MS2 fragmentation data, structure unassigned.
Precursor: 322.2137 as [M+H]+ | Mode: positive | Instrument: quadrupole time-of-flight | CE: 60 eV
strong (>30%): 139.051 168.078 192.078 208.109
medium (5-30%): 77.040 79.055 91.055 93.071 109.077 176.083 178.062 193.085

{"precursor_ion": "C17H28N3O3+", "formula": "C17H27N3O3", "smiles": "COc1cc(OC)nc(N2CCCC2C2CC(C)CCC2O)n1"}
